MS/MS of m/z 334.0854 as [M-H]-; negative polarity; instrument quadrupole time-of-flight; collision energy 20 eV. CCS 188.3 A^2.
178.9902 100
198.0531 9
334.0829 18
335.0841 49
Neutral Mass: 335.0924
Candidate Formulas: C9H20Cl2FN5O3 (-0.1 ppm), C17H18ClNO4 (+0.7 ppm), C13H19FNO6P (-2.2 ppm), C23H13NO2 (-5.8 ppm); 77 CHNOPSFCl formulas within 10 ppm
Formula: C17H18ClNO4
Fragments: 178.9902 C9H4ClO2-
Groups: amide; alcohol; benzene ring; aryl chloride
Smiles: O=C(NCC1(O)CCCCC1)c1cc(=O)c2cc(Cl)ccc2o1
